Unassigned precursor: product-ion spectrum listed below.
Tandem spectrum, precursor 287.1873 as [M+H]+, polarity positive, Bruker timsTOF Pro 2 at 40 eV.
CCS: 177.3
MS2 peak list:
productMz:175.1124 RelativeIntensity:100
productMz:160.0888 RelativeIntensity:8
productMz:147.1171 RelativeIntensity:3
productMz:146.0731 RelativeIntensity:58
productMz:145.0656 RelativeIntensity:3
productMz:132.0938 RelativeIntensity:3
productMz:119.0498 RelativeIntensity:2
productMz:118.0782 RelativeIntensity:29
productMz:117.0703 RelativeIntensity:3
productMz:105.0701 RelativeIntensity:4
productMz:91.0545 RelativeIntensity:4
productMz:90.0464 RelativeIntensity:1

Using [M+H]+, the arithmetic 287.1873 - 1.0073 gives 286.1800 Da for M.
Formula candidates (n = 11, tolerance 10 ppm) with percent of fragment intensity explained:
C13H23FN4O2 -1.7 ppm, 50%
C16H22N4O +2.3 ppm, 100%
C14H27N2O2P -3.5 ppm, 49%
The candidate C16H22N4O wins on explained fragment intensity; error +2.3 ppm, RDBE 8.
Identify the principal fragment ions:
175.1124 C12H15O+, loss of C4H8N4
147.1171 C11H15+, loss of C5H8N4O
145.0656 C10H9O+, loss of C6H14N4
132.0938 C10H12+, loss of C6H11N4O
118.0782 C9H10+, loss of C7H13N4O
We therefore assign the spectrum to CCn1cnnc1NC(=O)c1ccc(C(C)(C)CC)cc1, a compound of formula C16H22N4O.
